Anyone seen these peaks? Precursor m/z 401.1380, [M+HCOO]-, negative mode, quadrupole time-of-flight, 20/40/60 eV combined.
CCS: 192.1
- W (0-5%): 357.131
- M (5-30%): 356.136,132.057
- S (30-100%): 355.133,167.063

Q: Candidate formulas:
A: C14H26F2N2O2S2 (-1.6 ppm), C19H21ClN4O (-1.7 ppm), C12H17F5N6O (+3.9 ppm), C12H26ClN4O4P (+5.0 ppm), C9H22ClFN10S (-6.8 ppm); 77 CHNOPSFCl formulas within 10 ppm
Q: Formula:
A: C19H21ClN4O
Q: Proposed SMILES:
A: CC(C)C(C(=O)NCCc1nnc2ccccn12)c1ccc(Cl)cc1
